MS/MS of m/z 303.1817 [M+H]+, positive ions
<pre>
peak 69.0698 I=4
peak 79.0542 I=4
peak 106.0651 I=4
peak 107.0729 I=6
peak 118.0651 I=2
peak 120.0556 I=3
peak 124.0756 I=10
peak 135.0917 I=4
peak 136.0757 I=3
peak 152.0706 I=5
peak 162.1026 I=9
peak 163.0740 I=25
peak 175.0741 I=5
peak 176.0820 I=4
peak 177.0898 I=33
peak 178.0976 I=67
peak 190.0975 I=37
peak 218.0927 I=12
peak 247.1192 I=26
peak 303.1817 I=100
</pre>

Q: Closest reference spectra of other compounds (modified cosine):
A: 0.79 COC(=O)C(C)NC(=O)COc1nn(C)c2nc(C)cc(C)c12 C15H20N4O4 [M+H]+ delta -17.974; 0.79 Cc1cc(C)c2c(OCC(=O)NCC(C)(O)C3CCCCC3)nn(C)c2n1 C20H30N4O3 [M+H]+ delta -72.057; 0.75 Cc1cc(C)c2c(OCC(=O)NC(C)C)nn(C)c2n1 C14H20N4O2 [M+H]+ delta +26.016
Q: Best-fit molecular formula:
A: C16H22N4O2
Q: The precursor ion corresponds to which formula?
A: C16H23N4O2+
Q: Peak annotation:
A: 247.1192 C12H15N4O2+; 218.0927 C11H12N3O2+; 190.0975 C10H12N3O+; 178.0976 C9H12N3O+; 177.0898 C9H11N3O+; 163.0740 C8H9N3O+; 162.1026 C9H12N3+; 124.0756 C7H10NO+
Q: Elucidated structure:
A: Cc1cc(C)c2c(OCC(=O)N3CCC3(C)C)nn(C)c2n1
Q: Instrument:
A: Orbitrap ID-X, MSn scans merged into one pseudo-MS2
Q: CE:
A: NCE 20/40/45/60 merged
